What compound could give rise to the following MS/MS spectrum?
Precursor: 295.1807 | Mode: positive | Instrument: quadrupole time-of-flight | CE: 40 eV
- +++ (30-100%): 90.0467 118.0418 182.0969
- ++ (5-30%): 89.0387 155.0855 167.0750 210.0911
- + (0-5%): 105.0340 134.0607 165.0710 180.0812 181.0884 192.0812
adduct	[M+H]+
formula	C19H22N2O
smiles	O=C(Nc1ccccc1)c1ccc(CNC2CCCC2)cc1
name	4-[(cyclopentylamino)methyl]-N-phenylbenzamide
